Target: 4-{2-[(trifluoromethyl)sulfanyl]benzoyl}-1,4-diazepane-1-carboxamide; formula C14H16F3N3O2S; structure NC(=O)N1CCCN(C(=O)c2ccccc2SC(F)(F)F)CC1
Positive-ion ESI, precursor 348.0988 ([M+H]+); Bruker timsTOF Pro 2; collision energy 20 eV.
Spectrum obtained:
# mz, int, annotation
348.0986, 32, C14H17F3N3O2S+
333.0714, 8, 
331.0722, 100, C14H14F3N2O2S+
328.0922, 19, C14H16F2N3O2S+
307.0909, 2, 
305.0930, 30, C13H16F3N2OS+
285.0856, 3, 
206.9905, 6, 
204.9934, 100, C8H4F3OS+
Collision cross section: 163.8
